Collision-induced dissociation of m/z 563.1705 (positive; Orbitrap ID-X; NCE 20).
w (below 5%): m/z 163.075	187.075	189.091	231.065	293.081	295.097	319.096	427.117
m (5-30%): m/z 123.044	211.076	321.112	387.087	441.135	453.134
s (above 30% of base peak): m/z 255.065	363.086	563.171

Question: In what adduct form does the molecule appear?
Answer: [M+H]+
Question: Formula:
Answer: C34H26O8
Question: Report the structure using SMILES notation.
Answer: CC1=CC2c3c(O)cc(-c4cc5ccc(O)cc5o4)cc3OC3(c4ccc(O)cc4O)Oc4cc(O)ccc4C(C1)C23
Question: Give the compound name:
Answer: Albanol A
Question: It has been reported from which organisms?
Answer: Morus alba, Morus lhou, Sorocea bonplandii, among others
